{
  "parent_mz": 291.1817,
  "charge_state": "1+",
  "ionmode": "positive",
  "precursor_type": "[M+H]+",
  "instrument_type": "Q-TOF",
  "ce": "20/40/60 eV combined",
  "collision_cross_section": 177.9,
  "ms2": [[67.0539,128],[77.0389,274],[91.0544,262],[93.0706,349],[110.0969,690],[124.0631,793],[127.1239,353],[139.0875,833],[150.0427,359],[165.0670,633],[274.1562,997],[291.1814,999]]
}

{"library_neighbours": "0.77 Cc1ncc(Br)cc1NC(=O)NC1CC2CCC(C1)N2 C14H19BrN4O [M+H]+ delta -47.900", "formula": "C15H22N4O2", "neutral_losses": "H3N (ammonia) to 274.1562", "groups": "methoxy; secondary amine; urea; pyridine; piperidine; pyrrolidine", "name": "3-{8-azabicyclo[3.2.1]octan-3-yl}-1-(2-methoxy-5-methylpyridin-3-yl)urea", "smiles": "COc1ncc(C)cc1NC(=O)NC1CC2CCC(C1)N2"}
